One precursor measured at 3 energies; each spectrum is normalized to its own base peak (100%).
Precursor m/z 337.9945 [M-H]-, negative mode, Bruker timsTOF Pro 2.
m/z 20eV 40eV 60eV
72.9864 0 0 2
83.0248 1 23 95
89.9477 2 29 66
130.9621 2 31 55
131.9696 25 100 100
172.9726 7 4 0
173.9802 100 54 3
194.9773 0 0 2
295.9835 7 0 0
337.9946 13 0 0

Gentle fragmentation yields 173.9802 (C4H4N3OS2-) as the main ion, while stronger fragmentation makes 131.9696 (C2H2N3S2-) the main ion.
Fragment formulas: 173.9802 C4H4N3OS2-, 131.9696 C2H2N3S2-. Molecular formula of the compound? C12H10ClN5OS2. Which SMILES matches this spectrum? CC(=O)Nc1nnc(SCc2nc3cc(Cl)ccc3[nH]2)s1.
